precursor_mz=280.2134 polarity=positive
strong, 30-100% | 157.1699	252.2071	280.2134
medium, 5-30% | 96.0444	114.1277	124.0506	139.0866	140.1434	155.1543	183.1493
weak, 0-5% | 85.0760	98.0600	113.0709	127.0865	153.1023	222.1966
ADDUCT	[M+H]+
FORMULA	C14H25N5O
PRECURSOR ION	C14H26N5O+
FRAGMENTS	183.1493 C10H19N2O+, 157.1699 C9H21N2+, 155.1543 C9H19N2+, 139.0866 C7H11N2O+, 124.0506 C5H6N3O+
INSTRUMENT	Orbitrap ID-X
COLLISION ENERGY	NCE 20
